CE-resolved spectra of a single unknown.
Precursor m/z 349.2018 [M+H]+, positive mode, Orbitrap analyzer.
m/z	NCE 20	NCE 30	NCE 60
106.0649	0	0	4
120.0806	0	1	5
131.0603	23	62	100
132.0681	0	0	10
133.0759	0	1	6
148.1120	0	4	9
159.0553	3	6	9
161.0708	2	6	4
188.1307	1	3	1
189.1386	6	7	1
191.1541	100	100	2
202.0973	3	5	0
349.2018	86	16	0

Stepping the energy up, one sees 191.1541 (C12H19N2+) lose its lead to 131.0603 (C8H7N2+).
Fragments: 191.1541 C12H19N2+, 132.0681 C8H8N2+, 131.0603 C8H7N2+
Formula: C21H24N4O
Smiles: CCC1CN(c2ccccc2)CCN1C(=O)Cc1c[nH]c2ncccc12
